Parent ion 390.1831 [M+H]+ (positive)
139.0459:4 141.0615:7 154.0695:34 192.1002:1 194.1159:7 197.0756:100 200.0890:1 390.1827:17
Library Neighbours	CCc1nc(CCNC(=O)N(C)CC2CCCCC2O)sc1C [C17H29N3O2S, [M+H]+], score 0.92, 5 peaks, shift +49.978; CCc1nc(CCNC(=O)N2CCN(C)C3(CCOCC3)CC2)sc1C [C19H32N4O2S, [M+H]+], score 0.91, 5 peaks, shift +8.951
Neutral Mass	389.1749
Candidate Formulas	C13H21F6N7 (-1.1 ppm), C18H26F3N3OS (+2.5 ppm), C12H29ClFN7O2S (-4.6 ppm), C18H32NO4PS (-8.1 ppm), C16H26F2N5O2P (-8.7 ppm); 91 CHNOPSFCl formulas within 10 ppm
Formula	C18H26F3N3OS
Fragments	194.1159 C9H15F3N+, 141.0615 C4H8F3N2+, 139.0459 C4H6F3N2+
Groups	urea; piperidine; thiazole; trifluoromethyl
Smiles	C(Cc1nc(CC)c(C)s1)NC(=O)N1CCC(C(F)(F)F)C2(CCC2)C1
Instrument	Bruker timsTOF Pro 2
Collision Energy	stepped 20/40/60 eV
Ccs	190.0
